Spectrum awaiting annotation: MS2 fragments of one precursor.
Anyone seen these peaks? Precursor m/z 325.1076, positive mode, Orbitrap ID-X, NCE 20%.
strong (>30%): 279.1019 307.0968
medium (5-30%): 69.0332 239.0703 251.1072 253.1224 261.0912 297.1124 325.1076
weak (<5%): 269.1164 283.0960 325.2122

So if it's [M+H-2H2O]+, the molecule itself is 325.1076 + 35.0139 = 360.1215 Da.
Q: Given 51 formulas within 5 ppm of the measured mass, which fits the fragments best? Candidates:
C10H22FN4O7P +1.2 ppm, 92%
C19H20O7 +1.5 ppm, 92%
C17H22F2O4S +2.1 ppm, 90%
C11H24N2O9S +3.3 ppm, 92%
Tied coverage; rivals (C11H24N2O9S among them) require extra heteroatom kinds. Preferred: C19H20O7, +1.5 ppm, RDBE 10.
The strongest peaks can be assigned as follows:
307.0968 C19H15O4+, loss of water (H2O)
297.1124 C18H17O4+, loss of carbon monoxide (CO)
283.0960 C17H15O4+, loss of C2H2O
279.1019 C18H15O3+, loss of CH2O2
269.1164 C17H17O3+, loss of C2O2
239.0703 C15H11O3+, loss of C4H6O2
69.0332 C4H5O+, loss of C15H12O4
Structural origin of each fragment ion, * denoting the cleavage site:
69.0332 *C(=O)CC(*)C
Conclusion: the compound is CC1CC(=O)C2C(O)(C1)CC(O)C13OC21C(=O)c1cccc(O)c1C3O, formula C19H20O7.
Which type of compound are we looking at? Benzenoids > Tetralins
